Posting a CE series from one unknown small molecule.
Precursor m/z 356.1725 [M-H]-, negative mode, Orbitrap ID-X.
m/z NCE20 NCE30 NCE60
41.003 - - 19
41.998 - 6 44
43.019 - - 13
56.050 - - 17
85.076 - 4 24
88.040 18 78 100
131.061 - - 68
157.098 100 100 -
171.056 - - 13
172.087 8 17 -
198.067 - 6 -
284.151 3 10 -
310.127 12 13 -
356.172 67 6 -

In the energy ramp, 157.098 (C7H13N2O2-) starts as the base peak and 88.040 (C3H6NO2-) ends as it.
formula: C18H23N5O3
smiles: Cc1ccn(-c2ccccc2NC(=O)N2CCN(C(=O)C(C)O)CC2)n1
